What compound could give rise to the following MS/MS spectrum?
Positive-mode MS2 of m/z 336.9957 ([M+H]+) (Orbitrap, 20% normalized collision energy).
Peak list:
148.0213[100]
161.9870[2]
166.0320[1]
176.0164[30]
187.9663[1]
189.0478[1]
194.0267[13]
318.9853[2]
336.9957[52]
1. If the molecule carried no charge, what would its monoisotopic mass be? 335.9891
2. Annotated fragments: 176.0164 C9H6NOS+, 148.0213 C8H6NS+
3. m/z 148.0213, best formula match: C8H6NS+
4. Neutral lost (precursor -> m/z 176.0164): C6H5Cl2N
5. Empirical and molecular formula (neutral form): C15H10Cl2N2OS
6. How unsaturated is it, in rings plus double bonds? 11
7. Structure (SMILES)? O=C(Cc1nc2ccccc2s1)Nc1c(Cl)cccc1Cl
8. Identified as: 2-(1,3-benzothiazol-2-yl)-N-(2,6-dichlorophenyl)acetamide
